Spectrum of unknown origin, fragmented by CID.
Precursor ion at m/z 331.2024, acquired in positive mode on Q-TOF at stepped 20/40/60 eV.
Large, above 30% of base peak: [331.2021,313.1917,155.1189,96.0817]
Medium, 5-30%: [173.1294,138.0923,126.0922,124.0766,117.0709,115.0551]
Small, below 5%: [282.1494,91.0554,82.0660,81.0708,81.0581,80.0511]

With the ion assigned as [M+H]+, the free molecule has mass 331.2024 - 1.0073 = 330.1951.
26 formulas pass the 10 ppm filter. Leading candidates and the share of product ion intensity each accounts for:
C19H26N2O3 +2.4 ppm, 98%
C13H27N6O2P +5.5 ppm, 96%
C12H23FN8O2 +7.0 ppm, 96%
C17H25F3N2O +9.8 ppm, 92%
Fragment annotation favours C19H26N2O3, with a +2.4 ppm error and RDBE of 8.
Peak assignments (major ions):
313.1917 C19H25N2O2+, loss of water (H2O)
173.1294 C8H17N2O2+, loss of C11H10O
155.1189 C8H15N2O+, loss of C11H12O2
138.0923 C8H12NO+, loss of C11H15NO2
124.0766 C7H10NO+, loss of C12H17NO2
117.0709 C9H9+, loss of C10H18N2O3
96.0817 C6H10N+, loss of C13H17NO3
Each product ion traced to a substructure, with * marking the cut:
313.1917 *C1(CC(=O)NC)CCCN(C(=O)CCC=Cc2ccccc2)C1
173.1294 *N1CCCC(O)(CC(=O)NC)C1
155.1189 *N1CCCC(*)(CC(=O)NC)C1
117.0709 *CC=Cc1ccccc1
Best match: CNC(=O)CC1(O)CCCN(C(=O)CCC=Cc2ccccc2)C1 [C19H26N2O3]
